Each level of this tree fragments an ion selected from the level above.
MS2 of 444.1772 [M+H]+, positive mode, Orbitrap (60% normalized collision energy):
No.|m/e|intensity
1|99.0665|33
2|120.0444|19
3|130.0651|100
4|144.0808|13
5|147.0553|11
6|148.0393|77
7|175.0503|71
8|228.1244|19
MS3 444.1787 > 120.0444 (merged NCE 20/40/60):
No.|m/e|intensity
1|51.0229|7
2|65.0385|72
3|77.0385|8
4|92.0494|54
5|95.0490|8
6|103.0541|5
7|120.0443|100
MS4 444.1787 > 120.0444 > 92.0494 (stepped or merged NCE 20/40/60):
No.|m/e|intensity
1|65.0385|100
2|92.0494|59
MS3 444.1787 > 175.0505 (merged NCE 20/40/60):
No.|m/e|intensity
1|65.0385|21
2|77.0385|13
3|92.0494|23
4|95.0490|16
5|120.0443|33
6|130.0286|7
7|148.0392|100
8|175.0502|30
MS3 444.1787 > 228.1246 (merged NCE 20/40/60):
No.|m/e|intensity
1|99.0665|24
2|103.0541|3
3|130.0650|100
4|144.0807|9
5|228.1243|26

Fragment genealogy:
C23H22N7O3+ -(C16H16N6O2)-> C7H6NO+ -(CO)-> C6H6N+
C23H22N7O3+ -(C14H15N5O)-> C9H7N2O2+
C23H22N7O3+ -(C11H8N2O3)-> C12H14N5+
Formula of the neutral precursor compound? C23H21N7O3. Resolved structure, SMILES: O=C(CC1NC(=O)c2ccccc2NC1=O)Nc1n[nH]c(CCc2c[nH]c3ccccc23)n1.
